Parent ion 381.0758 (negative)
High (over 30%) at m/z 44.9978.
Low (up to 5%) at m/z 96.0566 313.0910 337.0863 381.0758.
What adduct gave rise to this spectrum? [M+HCOO]-
Molecule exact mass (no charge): 336.0780
Which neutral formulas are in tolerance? C15H16N2O5S (-1.2 ppm), C14H22FO2PS2 (-2.1 ppm), C11H19ClF2O7 (-3.4 ppm); 51 CHNOPSFCl formulas within 5 ppm
Formula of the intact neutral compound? C15H16N2O5S
What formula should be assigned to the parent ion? C16H17N2O7S-
Structure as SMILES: CC(=O)N1CCN(S(=O)(=O)c2ccc3oc(=O)ccc3c2)CC1
MS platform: Orbitrap ID-X, MSn scans merged into one pseudo-MS2
Energy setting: NCE 15/20/40/60 merged
